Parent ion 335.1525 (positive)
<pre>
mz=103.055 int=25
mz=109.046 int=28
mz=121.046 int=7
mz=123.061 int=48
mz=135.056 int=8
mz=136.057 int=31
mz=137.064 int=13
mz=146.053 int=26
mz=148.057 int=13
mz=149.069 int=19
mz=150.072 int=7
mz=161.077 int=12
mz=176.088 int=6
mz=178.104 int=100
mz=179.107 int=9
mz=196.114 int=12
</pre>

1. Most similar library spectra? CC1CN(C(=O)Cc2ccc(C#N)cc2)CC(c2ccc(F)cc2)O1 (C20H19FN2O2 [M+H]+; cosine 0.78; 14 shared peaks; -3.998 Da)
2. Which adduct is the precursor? [M+H]+
3. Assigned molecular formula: C16H19FN4O3
4. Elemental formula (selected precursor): C16H20FN4O3+
5. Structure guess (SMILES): Cc1nonc1CNC(=O)N1CC(C)OC(c2ccc(F)cc2)C1
6. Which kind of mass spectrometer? Bruker timsTOF Pro 2
7. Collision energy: 40 eV
8. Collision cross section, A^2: 181.7
